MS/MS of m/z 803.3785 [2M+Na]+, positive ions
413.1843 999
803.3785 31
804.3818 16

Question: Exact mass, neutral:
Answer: 390.1943
Question: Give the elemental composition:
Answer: C24H26N2O3
Question: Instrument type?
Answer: Bruker timsTOF Pro 2
Question: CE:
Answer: stepped 20/40/60 eV
Question: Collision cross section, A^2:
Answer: 288.1
